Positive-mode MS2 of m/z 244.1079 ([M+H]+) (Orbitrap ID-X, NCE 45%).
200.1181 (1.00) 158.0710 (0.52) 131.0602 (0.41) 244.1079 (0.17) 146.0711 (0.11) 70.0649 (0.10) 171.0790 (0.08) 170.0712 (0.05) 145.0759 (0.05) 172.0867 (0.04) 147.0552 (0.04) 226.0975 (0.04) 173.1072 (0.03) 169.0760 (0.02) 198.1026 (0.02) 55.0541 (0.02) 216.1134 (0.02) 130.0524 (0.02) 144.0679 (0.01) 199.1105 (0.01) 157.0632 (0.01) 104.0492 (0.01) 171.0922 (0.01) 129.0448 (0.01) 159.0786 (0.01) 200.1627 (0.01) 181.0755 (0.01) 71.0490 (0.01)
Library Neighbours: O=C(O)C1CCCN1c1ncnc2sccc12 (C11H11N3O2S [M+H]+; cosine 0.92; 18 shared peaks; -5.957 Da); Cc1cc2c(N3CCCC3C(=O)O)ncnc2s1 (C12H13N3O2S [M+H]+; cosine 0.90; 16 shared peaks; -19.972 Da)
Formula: C13H13N3O2
Groups: carboxylic acid, benzene ring, pyrrolidine, pyrimidine
Smiles: c12ccccc1c(N1CCCC1C(=O)O)ncn2
